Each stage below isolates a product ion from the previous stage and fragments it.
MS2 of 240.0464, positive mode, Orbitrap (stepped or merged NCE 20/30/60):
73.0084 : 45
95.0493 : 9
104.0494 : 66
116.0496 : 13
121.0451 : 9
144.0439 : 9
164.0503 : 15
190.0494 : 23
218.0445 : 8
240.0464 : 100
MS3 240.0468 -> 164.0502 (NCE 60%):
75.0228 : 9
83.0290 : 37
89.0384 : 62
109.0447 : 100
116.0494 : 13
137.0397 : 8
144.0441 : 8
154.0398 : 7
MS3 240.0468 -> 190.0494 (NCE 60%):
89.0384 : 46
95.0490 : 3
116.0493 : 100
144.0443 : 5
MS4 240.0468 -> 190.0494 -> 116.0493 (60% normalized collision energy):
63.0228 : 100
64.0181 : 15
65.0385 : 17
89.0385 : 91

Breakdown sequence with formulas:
C11H8F2NO3+ -(CF2)-> C10H8NO3+ -(C2H2O3)-> C8H6N+
Q: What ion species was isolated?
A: [M+H]+
Q: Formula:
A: C11H7F2NO3
Q: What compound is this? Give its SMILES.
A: OC(=O)c1oc(-c2ccccc2)nc1C(F)F
